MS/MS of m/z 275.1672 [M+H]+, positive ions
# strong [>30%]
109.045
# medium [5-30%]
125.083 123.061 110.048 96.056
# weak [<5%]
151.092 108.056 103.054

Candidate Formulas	C14H26O3S (-1.2 ppm), C15H19FN4 (+2.0 ppm), C12H20F2N4O (-2.2 ppm), C14H23FO4 (+6.9 ppm); 7 CHNOPSFCl formulas within 10 ppm
Formula	C15H19FN4
Fragments	125.083 C5H9N4+, 123.061 C8H8F+, 109.045 C7H6F+, 96.056 C4H6N3+
Diagnostic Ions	109.045 = fluorobenzyl
Smiles	CC(C)C(NCc1nccc(N)n1)c1ccc(F)cc1
Instrument	Bruker timsTOF Pro 2
Collision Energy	40 eV
Ccs	163.8
